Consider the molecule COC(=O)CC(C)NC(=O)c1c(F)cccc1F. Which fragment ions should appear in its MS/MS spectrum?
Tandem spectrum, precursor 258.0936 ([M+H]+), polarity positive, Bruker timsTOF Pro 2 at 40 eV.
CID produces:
| mz | rel. int. % |
| ----- | ----- |
| 69.0351 | 8 |
| 113.0190 | 5 |
| 113.0263 | 3 |
| 141.0151 | 100 |
| 158.0418 | 15 |
CCS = 149.4
